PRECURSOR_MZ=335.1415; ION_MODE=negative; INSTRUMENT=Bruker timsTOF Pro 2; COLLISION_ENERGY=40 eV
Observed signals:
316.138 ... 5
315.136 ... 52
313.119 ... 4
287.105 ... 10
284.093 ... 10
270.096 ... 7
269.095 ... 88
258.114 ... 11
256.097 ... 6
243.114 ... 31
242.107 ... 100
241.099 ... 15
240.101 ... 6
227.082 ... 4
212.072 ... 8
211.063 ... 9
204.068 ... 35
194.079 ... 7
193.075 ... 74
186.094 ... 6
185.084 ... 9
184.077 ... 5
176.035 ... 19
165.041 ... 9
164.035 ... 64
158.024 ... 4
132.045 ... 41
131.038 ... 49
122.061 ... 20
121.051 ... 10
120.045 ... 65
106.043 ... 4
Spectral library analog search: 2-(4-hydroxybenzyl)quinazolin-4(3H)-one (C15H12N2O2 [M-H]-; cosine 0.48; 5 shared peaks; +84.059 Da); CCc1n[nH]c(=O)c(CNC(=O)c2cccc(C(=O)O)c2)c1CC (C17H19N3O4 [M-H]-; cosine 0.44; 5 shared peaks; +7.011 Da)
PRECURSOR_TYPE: [M-H]-
If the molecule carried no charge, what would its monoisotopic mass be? 336.1485
Write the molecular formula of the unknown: C17H21FN2O4
Can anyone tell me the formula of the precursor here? C17H20FN2O4-
Unsaturation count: 8
What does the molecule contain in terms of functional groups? ester, amide, lactam, benzene ring, aryl fluoride
Structure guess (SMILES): C1CC(C(=O)Nc2cc(C(=O)OCC)c(C)cc2F)CC(=O)N1C
